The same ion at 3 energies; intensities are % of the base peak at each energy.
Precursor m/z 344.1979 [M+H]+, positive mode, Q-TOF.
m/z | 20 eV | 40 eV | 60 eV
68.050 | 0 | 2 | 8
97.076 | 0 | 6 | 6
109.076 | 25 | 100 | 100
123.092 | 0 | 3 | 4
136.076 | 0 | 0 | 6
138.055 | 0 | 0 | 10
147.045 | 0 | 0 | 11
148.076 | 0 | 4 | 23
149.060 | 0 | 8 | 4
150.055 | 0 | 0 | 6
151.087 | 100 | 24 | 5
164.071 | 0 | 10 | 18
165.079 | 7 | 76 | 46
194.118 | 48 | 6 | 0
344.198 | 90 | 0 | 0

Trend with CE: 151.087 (C8H11N2O+) dominant early, 109.076 (C6H9N2+) dominant late.
- Assigned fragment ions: 194.118 C11H16NO2+, 165.079 C9H11NO2+, 164.071 C9H10NO2+, 151.087 C8H11N2O+, 148.076 C9H10NO+, 147.045 C9H7O2+, 109.076 C6H9N2+
- Which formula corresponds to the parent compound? C19H25N3O3
- Structure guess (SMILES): CCOc1cc2c(cc1NC(=O)CCc1cn(C)nc1C)OC(C)C2
